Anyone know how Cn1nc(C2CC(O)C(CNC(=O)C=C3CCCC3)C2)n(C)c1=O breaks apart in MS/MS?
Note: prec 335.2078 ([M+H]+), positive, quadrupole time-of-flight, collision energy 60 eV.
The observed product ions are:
strong (>30%): 192.1141 [C10H14N3O+] 177.0892 164.0831 [C8H10N3O+] 135.0921 126.0669 [C5H8N3O+] 114.0667 [C4H8N3O+] 81.0705 [C6H9+] 79.0548 [C6H7+] 77.0394 [C6H5+]
medium (5-30%): 176.0835 [C9H10N3O+] 120.0690 94.0655 [C6H8N+]
CCS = 183.5
